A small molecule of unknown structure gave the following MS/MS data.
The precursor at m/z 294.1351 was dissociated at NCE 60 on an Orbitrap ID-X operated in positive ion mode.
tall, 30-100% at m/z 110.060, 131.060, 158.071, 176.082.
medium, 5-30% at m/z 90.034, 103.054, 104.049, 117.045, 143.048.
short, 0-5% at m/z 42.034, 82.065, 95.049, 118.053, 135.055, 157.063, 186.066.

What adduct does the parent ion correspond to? [M+H]+. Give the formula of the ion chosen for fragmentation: C16H16N5O+. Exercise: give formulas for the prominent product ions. 158.071 C9H8N3+; 143.048 C8H5N3+; 90.034 C6H4N+. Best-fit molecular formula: C16H15N5O. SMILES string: Cc1cc(NC(=O)c2cncc(-c3cnn(C)c3)c2)ccn1.
